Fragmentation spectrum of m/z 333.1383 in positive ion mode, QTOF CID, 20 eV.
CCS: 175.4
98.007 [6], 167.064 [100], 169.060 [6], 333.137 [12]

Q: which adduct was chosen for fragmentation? [M+H]+
Exact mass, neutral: 332.1307
What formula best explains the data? C16H20N4O2S
Give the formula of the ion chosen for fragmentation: C16H21N4O2S+
Which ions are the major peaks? 167.064 C8H11N2S+, 98.007 C4H4NS+
functional_groups: amide, tertiary amine, pyridine, pyrrolidine, thiazole
Proposed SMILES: CC(=O)NCc1cc(OC2CCN(Cc3cscn3)C2)ccn1
